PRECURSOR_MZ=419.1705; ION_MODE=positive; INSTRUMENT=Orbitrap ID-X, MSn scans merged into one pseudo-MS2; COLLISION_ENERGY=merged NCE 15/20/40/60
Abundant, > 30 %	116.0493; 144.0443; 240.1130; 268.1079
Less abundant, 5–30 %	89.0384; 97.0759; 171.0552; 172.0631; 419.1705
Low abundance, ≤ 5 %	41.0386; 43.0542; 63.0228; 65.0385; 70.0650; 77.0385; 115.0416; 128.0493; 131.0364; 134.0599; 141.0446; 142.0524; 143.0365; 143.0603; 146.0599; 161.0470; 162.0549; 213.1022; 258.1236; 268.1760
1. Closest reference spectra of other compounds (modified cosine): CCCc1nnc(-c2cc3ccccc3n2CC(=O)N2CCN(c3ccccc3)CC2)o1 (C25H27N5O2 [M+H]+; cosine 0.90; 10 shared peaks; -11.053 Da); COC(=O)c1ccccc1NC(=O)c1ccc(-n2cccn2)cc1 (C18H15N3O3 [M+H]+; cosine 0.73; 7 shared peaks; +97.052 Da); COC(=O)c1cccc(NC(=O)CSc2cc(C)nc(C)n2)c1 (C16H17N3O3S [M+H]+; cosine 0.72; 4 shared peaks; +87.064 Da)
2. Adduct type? [M+H]+
3. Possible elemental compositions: C15H23F5N4O4 (-1.7 ppm), C23H22N4O4 (-2.1 ppm), C15H29ClF2N4O3S (+3.7 ppm), C17H26F4O7 (+4.2 ppm); 83 CHNOPSFCl formulas within 5 ppm
4. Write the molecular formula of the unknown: C23H22N4O4
5. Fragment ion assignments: 268.1079 C15H14N3O2+, 240.1130 C14H14N3O+, 144.0443 C9H6NO+
6. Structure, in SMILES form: CCCc1nnc(-c2cc3ccccc3n2CC(=O)Nc2ccc3c(c2)OCCO3)o1
